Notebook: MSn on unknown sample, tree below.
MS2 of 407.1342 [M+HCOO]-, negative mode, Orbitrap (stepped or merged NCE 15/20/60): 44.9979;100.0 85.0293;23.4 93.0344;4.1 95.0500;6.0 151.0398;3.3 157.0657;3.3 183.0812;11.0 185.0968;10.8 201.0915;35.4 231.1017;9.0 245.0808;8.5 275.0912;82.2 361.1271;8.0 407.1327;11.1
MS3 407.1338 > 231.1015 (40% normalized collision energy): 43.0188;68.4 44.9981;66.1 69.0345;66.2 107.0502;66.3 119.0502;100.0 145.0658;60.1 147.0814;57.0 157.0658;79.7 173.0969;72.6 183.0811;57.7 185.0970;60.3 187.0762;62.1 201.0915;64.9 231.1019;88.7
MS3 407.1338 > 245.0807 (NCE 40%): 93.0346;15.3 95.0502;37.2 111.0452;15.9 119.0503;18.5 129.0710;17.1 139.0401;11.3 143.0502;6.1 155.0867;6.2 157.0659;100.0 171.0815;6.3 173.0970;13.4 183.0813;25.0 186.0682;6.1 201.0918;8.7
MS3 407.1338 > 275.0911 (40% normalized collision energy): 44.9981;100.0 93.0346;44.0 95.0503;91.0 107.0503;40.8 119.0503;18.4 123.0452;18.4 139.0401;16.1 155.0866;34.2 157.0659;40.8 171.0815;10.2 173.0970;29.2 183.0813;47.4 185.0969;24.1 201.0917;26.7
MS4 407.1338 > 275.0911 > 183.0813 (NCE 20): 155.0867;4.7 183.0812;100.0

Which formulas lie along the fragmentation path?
C20H23O9- -(C6H8O6)-> C14H15O3-
C20H23O9- -(C6H10O5)-> C14H13O4-
C20H23O9- -(C5H8O4)-> C15H15O5-
Q: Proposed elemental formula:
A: C19H22O7
Q: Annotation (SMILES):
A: C=C(C)C(=O)OC1C(O)C(C=O)=CCCC(CO)=CC2OC(=O)C(=C)C21
Q: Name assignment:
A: Deacetylorientalide
